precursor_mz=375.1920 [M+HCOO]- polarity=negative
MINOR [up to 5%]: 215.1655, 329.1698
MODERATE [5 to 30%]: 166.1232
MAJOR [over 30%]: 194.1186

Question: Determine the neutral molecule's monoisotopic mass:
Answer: 330.1943
Question: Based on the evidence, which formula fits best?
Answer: C19H26N2O3
Question: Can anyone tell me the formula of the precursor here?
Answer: C20H27N2O5-
Question: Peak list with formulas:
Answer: 194.1186 C11H16NO2-, 166.1232 C10H16NO-
Question: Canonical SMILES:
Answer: COc1ccccc1N1CC(C(=O)NC2CCC(C)CC2)CC1=O
Question: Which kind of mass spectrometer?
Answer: Bruker timsTOF Pro 2
Question: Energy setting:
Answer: stepped 20/40/60 eV
Question: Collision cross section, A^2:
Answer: 198.5
